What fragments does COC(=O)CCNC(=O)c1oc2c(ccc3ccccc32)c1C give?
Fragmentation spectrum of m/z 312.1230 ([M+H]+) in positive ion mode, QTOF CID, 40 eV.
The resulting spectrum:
strong (>30%): 209.0604 [C14H9O2+] 153.0705 [C12H9+]
medium (5-30%): 152.0625 [C12H8+]
weak (<5%): 165.0705 [C13H9+] 181.0656 [C13H9O+]
Ion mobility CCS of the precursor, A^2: 174.4
